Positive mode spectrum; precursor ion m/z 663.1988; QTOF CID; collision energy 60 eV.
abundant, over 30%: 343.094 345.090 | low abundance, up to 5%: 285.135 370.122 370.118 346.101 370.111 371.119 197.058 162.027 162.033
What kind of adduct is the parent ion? [2M+Na]+. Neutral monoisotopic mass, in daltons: 320.1040. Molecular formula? C15H17ClN4O2. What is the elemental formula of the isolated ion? C30H34Cl2N8NaO4+. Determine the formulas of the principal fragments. 285.135 C15H17N4O2+. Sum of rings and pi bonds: 9. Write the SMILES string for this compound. Cc1ccc(Cl)c2c1CCCN2C(=O)Cn1ncn(C)c1=O.
